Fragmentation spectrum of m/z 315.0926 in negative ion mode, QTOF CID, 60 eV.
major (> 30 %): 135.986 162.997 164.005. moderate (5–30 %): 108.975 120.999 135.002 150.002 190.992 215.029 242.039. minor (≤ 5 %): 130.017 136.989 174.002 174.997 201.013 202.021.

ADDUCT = [M-H]-
FRAGMENTS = 190.992 C8H3N2O2S-, 164.005 C7H4N2OS-, 162.997 C7H3N2OS-
FORMULA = C15H16N4O2S
SMILES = CCn1nc(C)cc1C(=O)Nc1nc2ccc(OC)cc2s1
